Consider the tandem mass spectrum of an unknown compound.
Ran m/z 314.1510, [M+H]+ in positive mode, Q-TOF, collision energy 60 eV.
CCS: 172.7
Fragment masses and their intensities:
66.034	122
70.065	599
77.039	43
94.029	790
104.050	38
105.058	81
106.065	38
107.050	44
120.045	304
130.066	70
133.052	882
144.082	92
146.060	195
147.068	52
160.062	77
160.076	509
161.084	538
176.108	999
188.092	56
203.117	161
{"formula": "C17H19N3O3", "smiles": "COc1ccccc1N1CCCC(NC(=O)c2ccc[nH]2)C1=O"}
